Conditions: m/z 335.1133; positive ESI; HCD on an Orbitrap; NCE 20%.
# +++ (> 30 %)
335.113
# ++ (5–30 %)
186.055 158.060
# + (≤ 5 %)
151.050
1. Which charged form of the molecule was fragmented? [M+H]+
2. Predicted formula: C18H14N4O3
3. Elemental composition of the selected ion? C18H15N4O3+
4. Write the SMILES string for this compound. COc1ccc(-c2noc(-c3cc4ccccc4c(=O)n3C)n2)cn1
